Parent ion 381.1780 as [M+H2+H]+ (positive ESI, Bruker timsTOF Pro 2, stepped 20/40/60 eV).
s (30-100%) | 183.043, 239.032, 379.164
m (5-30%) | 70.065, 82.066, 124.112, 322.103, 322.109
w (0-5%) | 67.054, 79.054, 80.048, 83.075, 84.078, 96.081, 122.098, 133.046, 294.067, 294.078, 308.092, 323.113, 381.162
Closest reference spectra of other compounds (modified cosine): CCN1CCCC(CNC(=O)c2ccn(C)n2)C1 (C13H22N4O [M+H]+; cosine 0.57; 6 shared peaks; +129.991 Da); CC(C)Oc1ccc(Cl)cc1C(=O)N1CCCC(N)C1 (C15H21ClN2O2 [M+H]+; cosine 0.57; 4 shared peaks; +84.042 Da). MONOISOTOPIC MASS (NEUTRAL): 378.1555. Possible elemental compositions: C20H21F3N2O2 (-1.2 ppm), C14H29ClF2N2O3S (-1.3 ppm), C17H31ClN2OS2 (-4.1 ppm); 98 CHNOPSFCl formulas within 10 ppm. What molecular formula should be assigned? C20H21F3N2O2. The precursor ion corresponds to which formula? C20H24F3N2O2+. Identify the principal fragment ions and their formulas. 239.032 C12H6F3O2+, 183.043 C12H7O2+, 124.112 C8H14N+, 82.066 C5H8N+, 70.065 C4H8N+. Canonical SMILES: O=C(NC1CCN(C2CC2)CC1)c1ccc(-c2cccc(C(F)(F)F)c2)o1.
